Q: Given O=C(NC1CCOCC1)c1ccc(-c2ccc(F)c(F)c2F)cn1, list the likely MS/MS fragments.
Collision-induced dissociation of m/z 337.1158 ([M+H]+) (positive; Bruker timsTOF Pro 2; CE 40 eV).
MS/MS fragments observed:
m/z=236.034 rel=9 id=C12H5F3NO+ / m/z=235.049 rel=6 id=C12H6F3N2+ / m/z=226.048 rel=9 / m/z=208.038 rel=100 id=C11H5F3N+ / m/z=158.041 rel=4
